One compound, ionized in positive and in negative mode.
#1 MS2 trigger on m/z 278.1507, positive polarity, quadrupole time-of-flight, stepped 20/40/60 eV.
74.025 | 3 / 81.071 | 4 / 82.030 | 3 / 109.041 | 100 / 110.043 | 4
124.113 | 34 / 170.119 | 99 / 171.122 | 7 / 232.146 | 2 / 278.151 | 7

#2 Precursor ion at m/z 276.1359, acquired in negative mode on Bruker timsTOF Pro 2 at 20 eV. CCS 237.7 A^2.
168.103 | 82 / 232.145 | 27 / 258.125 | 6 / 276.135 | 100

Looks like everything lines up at 277.1434 from 278.1507 as [M+H]+; 277.1432 from 276.1359 as [M-H]- neutral.
FORMULA: C14H19N3O3
FRAGMENTS: from the [M-H]- precursor, 258.125 C14H16N3O2-, 232.145 C13H18N3O-, 168.103 C9H14NO2-
SMILES: Cc1[nH]ncc1C(=O)N1C(C(=O)O)CC2CCCCC21
